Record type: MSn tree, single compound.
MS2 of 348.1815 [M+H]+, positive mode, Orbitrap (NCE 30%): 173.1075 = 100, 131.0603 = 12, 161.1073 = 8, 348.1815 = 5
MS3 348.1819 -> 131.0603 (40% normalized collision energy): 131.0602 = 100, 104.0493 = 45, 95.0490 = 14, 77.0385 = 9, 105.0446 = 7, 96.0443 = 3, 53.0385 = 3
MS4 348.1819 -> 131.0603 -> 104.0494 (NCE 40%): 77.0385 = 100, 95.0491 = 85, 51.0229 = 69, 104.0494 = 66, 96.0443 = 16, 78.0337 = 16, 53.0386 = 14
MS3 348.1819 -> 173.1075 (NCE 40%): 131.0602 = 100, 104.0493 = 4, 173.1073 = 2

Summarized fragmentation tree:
C20H22N5O+ -(C12H15N3O)-> C8H7N2+ -(CHN)-> C7H6N+
C20H22N5O+ -(C9H9N3O)-> C11H13N2+
Formula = C20H21N5O
Name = 1-METHYL-N-{[1-(PROPAN-2-YL)-1H-1,3-BENZODIAZOL-5-YL]METHYL}-1H-INDAZOLE-3-CARBOXAMIDE
Smiles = CC(C)n1cnc2cc(CNC(=O)c3nn(C)c4ccccc34)ccc21
